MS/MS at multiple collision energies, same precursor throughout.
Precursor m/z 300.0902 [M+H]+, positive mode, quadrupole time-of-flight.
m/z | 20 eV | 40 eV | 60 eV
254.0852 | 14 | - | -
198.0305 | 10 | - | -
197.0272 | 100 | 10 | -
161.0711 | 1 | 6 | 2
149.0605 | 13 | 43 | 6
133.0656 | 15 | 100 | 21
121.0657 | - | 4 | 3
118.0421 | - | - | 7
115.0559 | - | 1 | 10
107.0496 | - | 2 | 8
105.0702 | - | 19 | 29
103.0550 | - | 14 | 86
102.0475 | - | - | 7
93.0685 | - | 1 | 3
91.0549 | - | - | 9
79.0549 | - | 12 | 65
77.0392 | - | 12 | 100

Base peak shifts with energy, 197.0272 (C9H9O3S+) first, then 77.0392 (C6H5+) at the top of the ramp.
{"fragments": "254.0852 C12H16NO3S+, 197.0272 C9H9O3S+, 133.0656 C9H9O+, 105.0702 C8H9+, 103.0550 C8H7+, 79.0549 C6H7+, 77.0392 C6H5+", "formula": "C13H17NO5S", "smiles": "CC1Cc2cc(S(=O)(=O)N(C)C(C)C(=O)O)ccc2O1"}
